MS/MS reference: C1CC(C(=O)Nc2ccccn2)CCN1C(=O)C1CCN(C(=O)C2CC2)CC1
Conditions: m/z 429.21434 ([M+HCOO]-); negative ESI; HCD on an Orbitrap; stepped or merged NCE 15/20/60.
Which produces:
mz: 383.20878, int: 100
mz: 93.04527, int: 75
mz: 84.04491, int: 10
mz: 44.99768, int: 8
mz: 41.99807, int: 7
mz: 204.11363, int: 6
mz: 110.06057, int: 5
mz: 152.10754, int: 3
